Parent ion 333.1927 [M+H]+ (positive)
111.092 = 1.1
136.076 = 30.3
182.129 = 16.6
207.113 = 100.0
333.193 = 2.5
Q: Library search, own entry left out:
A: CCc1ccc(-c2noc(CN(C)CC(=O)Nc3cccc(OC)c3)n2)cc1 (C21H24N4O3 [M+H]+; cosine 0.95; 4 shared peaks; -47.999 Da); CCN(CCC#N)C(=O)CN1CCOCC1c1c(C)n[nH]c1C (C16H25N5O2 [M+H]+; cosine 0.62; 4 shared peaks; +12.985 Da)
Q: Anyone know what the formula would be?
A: C17H24N4O3
Q: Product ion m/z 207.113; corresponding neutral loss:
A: C6H10N2O
Q: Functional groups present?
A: amide; methoxy; tertiary amine; benzene ring
Q: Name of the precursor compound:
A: N-(3-methoxyphenyl)-2-[methyl({[3-(2-methylpropyl)-1,2,4-oxadiazol-5-yl]methyl})amino]acetamide
Q: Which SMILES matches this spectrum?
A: COc1cccc(NC(=O)CN(C)Cc2nc(CC(C)C)no2)c1
Q: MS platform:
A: Bruker timsTOF Pro 2
Q: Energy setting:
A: 20 eV
Q: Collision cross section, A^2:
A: 183.5
